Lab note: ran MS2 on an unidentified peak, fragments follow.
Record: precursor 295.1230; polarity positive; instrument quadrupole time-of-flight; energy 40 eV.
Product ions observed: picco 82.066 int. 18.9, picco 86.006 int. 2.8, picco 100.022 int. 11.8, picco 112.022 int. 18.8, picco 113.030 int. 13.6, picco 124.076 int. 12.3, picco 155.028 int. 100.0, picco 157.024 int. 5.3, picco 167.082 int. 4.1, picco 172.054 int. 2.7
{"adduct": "[M+H]+", "neutral_mass": "294.1150", "precursor_ion": "C13H19N4O2S+", "fragments": "155.028 C6H7N2OS+; 124.076 C7H10NO+; 113.030 C5H7NS+; 112.022 C5H6NS+; 82.066 C5H8N+", "formula": "C13H18N4O2S", "smiles": "Cc1ncsc1CNC(=O)NC(C)c1c(C)noc1C", "name": "1-[1-(3,5-dimethyl-1,2-oxazol-4-yl)ethyl]-3-[(4-methyl-1,3-thiazol-5-yl)methyl]urea"}
